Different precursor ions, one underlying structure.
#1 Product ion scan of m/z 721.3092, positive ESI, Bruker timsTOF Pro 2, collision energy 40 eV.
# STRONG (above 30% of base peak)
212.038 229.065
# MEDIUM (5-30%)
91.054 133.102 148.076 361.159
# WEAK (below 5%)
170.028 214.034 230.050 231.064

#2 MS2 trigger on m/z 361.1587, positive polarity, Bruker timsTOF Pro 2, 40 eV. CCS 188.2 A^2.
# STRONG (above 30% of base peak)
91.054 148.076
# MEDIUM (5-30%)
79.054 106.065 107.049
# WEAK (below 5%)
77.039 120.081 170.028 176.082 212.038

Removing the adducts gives 360.1510 from 721.3092 as [2M+H]+, 360.1514 from 361.1587 as [M+H]+.
Formula	C19H24N2O3S
Fragments	from the [2M+H]+ precursor, 212.038 C9H10NO3S+; 148.076 C9H10NO+; 133.102 C10H13+; 91.054 C7H7+
Smiles	CC(=O)Nc1cc(S(=O)(=O)NC(C)CCc2ccccc2)ccc1C
